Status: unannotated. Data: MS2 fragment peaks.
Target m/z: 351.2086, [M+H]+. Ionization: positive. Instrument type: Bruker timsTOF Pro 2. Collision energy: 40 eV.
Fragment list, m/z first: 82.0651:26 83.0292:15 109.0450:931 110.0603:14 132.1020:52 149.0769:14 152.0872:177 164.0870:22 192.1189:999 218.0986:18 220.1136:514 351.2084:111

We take [M+H]+, so the intact neutral weighs 351.2086 - 1.0073 = 350.2013 Da.
formula_candidates=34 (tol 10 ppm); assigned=C19H27FN2O3; error=+2.1 ppm; rdbe=7
So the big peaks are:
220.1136 C13H15FNO+, loss of C6H13NO2
192.1189 C12H15FN+, loss of C7H13NO3
152.0872 C9H11FN+, loss of C10H17NO3
132.1020 C6H14NO2+, loss of C13H14FNO
109.0450 C7H6F+, loss of C12H22N2O3; fluorobenzyl
Cleavage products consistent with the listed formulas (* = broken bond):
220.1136 *C(=O)C1CCCN(Cc2cccc(F)c2)C1
192.1189 *C1CCCN(Cc2cccc(F)c2)C1
132.1020 *N1CCOC(COC)C1
109.0450 *Cc1cccc(F)c1
Solution: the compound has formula C19H27FN2O3 and SMILES COCC1CN(C(=O)C2CCCN(Cc3cccc(F)c3)C2)CCO1.
